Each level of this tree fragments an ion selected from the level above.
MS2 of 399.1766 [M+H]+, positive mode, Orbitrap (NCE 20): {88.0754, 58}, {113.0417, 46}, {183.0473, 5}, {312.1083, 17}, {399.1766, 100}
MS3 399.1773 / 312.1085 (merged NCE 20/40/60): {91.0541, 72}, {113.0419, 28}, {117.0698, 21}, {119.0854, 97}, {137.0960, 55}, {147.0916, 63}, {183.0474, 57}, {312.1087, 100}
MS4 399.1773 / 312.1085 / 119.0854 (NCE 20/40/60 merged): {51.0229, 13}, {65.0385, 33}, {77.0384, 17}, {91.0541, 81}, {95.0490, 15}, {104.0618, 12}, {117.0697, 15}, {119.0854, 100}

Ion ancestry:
C19H31N2O3S2+, minus C4H9NO gives C15H22NO2S2+, minus C6H11NO2S2 gives C9H11+
Question: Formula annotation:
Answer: C19H30N2O3S2
Question: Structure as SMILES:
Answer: Cc1cc(C)c(S(=O)(=O)NCC2(N3CCOCC3)CCSCC2)cc1C
